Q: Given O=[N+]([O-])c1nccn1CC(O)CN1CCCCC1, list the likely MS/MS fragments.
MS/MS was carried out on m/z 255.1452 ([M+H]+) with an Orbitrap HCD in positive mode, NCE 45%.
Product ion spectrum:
98.096 | 100 "C6H12N+"
124.112 | 52 "C8H14N+"
96.081 | 6 "C6H10N+"
255.146 | 5 "C11H19N4O3+"
142.123 | 5 "C8H16NO+"
128.107 | 5 "C7H14NO+"
70.065 | 4 "C4H8N+"
208.145 | 2 "C11H18N3O+"
